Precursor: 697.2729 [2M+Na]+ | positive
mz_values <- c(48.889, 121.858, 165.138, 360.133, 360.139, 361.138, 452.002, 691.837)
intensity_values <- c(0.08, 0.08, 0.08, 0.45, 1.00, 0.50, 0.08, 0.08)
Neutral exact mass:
337.1426
Formula:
C19H19N3O3
For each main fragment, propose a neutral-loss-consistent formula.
360.133 C19H19N3NaO3+
What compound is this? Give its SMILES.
Cc1ccc2c(c1)nc(CCNC(=O)c1ccc(C(=O)O)cc1)n2C
MS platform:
Bruker timsTOF Pro 2
Collision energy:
20 eV
CCS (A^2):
260.1
